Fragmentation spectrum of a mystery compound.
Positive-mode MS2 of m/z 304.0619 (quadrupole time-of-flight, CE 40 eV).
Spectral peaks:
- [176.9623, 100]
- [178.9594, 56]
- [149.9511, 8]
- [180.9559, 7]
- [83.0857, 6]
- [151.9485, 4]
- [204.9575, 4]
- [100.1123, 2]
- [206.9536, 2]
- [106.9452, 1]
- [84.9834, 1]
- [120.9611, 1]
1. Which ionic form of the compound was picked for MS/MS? [M+H]+
2. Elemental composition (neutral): C12H15Cl2N3O2
3. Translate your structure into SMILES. O=C(Cn1ncc(Cl)c(Cl)c1=O)NC1CCCCC1
